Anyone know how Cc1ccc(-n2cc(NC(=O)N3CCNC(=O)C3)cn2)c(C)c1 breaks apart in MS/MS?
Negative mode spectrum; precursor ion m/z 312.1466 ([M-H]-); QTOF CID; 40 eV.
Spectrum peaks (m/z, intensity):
99.057:100 185.072:72 157.077:33 97.041:24 155.062:14 212.083:13 70.030:10 130.066:7 169.077:5 108.021:4 187.086:3
CCS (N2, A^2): 185.1
